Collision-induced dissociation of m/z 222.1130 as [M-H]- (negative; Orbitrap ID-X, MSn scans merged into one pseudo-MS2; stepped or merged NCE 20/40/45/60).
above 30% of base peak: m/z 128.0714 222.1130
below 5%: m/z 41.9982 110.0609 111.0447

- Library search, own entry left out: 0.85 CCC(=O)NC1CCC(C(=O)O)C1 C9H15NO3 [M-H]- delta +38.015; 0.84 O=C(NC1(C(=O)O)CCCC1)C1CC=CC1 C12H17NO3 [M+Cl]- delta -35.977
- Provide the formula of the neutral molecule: C12H17NO3
- Interpreted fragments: 128.0714 C6H10NO2-; 41.9982 CNO-
- Characteristic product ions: 41.9982 = cyanate
- Total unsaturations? 5
- Propose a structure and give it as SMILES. O=C(O)C1CCC(NC(=O)C2CC=CC2)C1
